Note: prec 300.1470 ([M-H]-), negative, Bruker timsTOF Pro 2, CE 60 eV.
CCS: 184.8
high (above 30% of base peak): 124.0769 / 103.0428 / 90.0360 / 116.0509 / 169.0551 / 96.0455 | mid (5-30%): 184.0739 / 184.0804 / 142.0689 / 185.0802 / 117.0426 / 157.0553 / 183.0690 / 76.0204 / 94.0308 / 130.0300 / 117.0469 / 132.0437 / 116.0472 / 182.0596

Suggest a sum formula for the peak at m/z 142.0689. C10H8N-
Which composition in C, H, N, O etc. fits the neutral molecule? C15H19N5O2
IHD? 9
Any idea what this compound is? 1-(2-methoxyethyl)-N-[4-(1H-1,2,3,4-tetrazol-5-yl)phenyl]cyclobutane-1-carboxamide
SMILES: COCCC1(C(=O)Nc2ccc(-c3nnn[nH]3)cc2)CCC1
